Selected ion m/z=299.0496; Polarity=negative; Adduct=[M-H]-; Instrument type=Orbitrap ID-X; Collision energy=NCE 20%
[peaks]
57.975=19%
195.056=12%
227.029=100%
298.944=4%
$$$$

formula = C15H12N2O3S
precursor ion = C15H11N2O3S-
smiles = O=C(O)CCSc1nnc(-c2ccc3ccccc3c2)o1
